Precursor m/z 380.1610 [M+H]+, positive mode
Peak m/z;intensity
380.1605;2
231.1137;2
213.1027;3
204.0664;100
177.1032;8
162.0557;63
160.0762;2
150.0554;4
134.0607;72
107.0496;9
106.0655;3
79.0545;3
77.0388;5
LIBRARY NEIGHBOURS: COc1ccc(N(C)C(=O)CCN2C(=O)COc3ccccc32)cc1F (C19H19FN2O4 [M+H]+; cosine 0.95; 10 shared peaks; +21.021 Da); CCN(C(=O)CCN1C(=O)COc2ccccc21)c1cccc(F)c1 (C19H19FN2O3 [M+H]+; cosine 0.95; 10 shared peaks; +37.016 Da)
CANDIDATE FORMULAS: C21H21N3O4 (+1.4 ppm), C21H21F4NO (-5.8 ppm), C18H22F5NO2 (-8.8 ppm); 94 CHNOPSFCl formulas within 10 ppm
FORMULA: C21H21N3O4
FRAGMENTS: 204.0664 C11H10NO3+, 162.0557 C9H8NO2+, 134.0607 C8H8NO+
SMILES: N1(CCC(=O)Nc2cccc(N3CCCC3=O)c2)C(=O)COc2ccccc21
INSTRUMENT: Bruker timsTOF Pro 2
COLLISION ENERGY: stepped 20/40/60 eV
CCS: 185.9
